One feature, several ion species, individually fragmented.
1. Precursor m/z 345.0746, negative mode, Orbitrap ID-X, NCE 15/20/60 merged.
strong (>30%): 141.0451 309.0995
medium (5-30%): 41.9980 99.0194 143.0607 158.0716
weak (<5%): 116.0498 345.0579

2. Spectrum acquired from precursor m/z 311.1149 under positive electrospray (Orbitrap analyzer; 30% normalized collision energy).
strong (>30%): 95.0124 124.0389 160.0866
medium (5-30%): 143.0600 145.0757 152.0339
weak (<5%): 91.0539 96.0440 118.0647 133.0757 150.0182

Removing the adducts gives 310.1052 from 345.0746 as [M+Cl]-, 310.1076 from 311.1149 as [M+H]+.
From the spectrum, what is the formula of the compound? C16H14N4O3
Main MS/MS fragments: from the [M+H]+ precursor, 160.0866 C9H10N3+; 145.0757 C9H9N2+; 143.0600 C9H7N2+; 124.0389 C6H6NO2+; 95.0124 C5H3O2+
What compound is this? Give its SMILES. O=C(CNC(=O)c1ccco1)NN=Cc1c[nH]c2ccccc12
